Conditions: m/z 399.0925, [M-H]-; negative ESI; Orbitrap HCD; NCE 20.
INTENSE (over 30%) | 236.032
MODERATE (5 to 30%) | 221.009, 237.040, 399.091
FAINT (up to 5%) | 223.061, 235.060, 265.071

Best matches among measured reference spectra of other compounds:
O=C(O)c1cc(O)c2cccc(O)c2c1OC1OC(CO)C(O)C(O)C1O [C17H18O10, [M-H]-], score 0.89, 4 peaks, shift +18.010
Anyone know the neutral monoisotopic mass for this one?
400.1006
Candidate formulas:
C17H20O11 (-2.0 ppm), C15H20ClF3N2O5 (-3.8 ppm), C19H22F2O3S2 (+4.8 ppm); 101 CHNOPSFCl formulas within 5 ppm
Give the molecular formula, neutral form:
C17H20O11
Report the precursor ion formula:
C17H19O11-
Fragment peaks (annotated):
237.040 C11H9O6-; 236.032 C11H8O6-; 235.060 C12H11O5-; 221.009 C10H5O6-
Superclass/class:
Coumarin glycosides
Suggested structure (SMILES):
COc1c(OC2OC(CO)C(O)C(O)C2O)c(OC)c2oc(=O)ccc2c1O
Which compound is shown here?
5-Hydroxyisofraxidin 7-beta-D-Glucoside
